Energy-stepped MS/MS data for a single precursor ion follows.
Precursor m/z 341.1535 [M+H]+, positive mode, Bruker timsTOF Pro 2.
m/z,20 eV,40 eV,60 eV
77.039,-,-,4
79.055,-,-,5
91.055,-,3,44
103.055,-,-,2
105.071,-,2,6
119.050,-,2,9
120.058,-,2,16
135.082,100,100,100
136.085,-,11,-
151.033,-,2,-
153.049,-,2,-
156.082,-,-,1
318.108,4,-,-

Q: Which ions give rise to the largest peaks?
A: 135.082 C9H11O+; 120.058 C8H8O+; 91.055 C7H7+
Q: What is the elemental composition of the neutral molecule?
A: C16H24N2O4S
Q: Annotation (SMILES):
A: COc1ccc(CN(C)C(=O)CC2CS(=O)(=O)CCN2)cc1C
